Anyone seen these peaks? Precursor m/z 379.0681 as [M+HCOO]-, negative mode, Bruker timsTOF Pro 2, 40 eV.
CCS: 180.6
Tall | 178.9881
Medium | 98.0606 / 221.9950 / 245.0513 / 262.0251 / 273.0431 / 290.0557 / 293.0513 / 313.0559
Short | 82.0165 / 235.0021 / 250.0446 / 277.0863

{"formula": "C14H14ClF3N2O2", "name": "(3S,4S)-1-[4-chloro-3-(trifluoromethyl)benzoyl]-4-methylpyrrolidine-3-carboxamide", "smiles": "CC1CN(C(=O)c2ccc(Cl)c(C(F)(F)F)c2)CC1C(N)=O"}
